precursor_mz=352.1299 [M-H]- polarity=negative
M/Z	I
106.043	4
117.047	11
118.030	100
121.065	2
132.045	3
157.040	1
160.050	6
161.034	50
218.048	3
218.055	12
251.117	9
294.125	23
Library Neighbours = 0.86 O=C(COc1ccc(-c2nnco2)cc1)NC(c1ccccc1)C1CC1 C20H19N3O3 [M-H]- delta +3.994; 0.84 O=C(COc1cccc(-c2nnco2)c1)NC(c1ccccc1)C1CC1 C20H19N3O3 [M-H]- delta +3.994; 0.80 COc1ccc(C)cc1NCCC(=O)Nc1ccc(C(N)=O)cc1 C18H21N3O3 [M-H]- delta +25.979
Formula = C19H19N3O4
Fragments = 294.125 C17H16N3O2-; 161.034 C8H5N2O2-; 132.045 C8H6NO-; 118.030 C7H4NO-; 117.047 C7H5N2-
Smiles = COc1ccc(CCNC(=O)COc2ccc(-c3nnco3)cc2)cc1
Instrument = Bruker timsTOF Pro 2
Collision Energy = stepped 20/40/60 eV
Ccs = 185.1
